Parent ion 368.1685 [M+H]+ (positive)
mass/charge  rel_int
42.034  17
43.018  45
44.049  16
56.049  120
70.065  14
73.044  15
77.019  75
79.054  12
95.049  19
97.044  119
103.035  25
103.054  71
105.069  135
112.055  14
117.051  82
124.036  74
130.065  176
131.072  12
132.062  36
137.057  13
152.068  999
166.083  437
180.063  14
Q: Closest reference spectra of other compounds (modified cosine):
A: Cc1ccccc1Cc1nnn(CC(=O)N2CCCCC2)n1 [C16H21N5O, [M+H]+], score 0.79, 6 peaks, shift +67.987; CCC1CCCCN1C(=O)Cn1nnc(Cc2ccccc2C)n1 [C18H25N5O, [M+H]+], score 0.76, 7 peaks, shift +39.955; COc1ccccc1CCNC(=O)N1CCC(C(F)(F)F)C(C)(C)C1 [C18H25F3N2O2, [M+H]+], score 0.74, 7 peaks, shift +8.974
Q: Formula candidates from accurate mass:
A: C15H25N7S2 (-0.2 ppm), C17H20F3N5O (-2.1 ppm), C19H23F2NO4 (+4.7 ppm); 27 CHNOPSFCl formulas within 5 ppm
Q: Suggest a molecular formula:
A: C17H20F3N5O
Q: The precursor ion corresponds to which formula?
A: C17H21F3N5O+
Q: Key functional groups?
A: amide; benzene ring; piperidine; trifluoromethyl
Q: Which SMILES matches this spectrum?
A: Cc1ccc(Cc2nnn(CC(=O)N3CCCC(C(F)(F)F)C3)n2)cc1
Q: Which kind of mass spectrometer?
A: Orbitrap ID-X
Q: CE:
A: NCE 60
